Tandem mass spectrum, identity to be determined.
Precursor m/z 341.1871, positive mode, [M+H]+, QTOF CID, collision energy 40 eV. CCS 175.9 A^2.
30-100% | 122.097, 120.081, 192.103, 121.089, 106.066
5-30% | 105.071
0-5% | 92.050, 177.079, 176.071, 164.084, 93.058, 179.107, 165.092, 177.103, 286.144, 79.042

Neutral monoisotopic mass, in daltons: 340.1787
Which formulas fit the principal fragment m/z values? 192.103 C11H14NO2+, 122.097 C8H12N+, 120.081 C8H10N+
Give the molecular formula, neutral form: C20H24N2O3
Double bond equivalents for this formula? 10
In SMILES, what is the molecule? COc1cc2c(cc1OC)CN(C(=O)C(C)(C)c1cccnc1)CC2
